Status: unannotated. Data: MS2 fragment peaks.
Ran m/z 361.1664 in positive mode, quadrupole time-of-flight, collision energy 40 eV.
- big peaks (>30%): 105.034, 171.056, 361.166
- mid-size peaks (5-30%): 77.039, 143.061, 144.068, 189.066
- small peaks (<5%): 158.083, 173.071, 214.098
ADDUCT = [M+H]+
FORMULA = C21H20N4O2
SMILES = O=C(c1ccccc1)N1CCN(C(=O)c2ccc(-n3ccnc3)cc2)CC1
NAME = 1-benzoyl-4-[4-(1H-imidazol-1-yl)benzoyl]piperazine
